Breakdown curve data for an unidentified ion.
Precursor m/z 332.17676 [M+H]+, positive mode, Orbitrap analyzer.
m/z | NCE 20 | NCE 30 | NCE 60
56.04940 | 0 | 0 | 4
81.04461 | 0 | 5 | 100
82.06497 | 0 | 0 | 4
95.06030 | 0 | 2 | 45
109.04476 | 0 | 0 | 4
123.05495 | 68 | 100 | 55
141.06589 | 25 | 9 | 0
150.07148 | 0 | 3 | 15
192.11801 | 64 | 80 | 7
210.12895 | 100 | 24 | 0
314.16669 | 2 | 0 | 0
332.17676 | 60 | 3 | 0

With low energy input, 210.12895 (C12H17FNO+) is the prominent product ion; with high energy input, 81.04461 (C4H5N2+) is.
{"fragments": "210.12895 C12H17FNO+; 192.11801 C12H15FN+; 150.07148 C9H9FN+; 123.05495 C6H7N2O+; 95.06030 C5H7N2+; 81.04461 C4H5N2+", "formula": "C18H22FN3O2", "smiles": "C1CC(O)(Cc2ccccc2F)CCN1C(=O)CCc1cnc[nH]1"}
